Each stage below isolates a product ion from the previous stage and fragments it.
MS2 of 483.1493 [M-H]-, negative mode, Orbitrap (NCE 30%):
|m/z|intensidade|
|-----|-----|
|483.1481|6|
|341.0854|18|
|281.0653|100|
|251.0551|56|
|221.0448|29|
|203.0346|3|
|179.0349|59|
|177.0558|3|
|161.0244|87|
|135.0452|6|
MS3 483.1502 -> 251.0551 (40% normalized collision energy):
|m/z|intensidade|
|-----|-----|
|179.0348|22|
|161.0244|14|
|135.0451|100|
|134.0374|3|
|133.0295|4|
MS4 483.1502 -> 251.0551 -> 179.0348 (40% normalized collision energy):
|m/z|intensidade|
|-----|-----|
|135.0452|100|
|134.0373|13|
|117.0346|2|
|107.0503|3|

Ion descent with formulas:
C22H27O12- -(C10H16O6)-> C12H11O6- -(C3H4O2)-> C9H7O4-
{"formula": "C22H28O12", "class": "Phenylpropanoids and polyketides > Cinnamic acids and derivatives > Hydroxycinnamic acids and derivatives", "smiles": "CC(COC1OC(COC(=O)C=Cc2ccc(O)c(O)c2)C(O)C(O)C1O)C1(O)COC(=O)C1"}
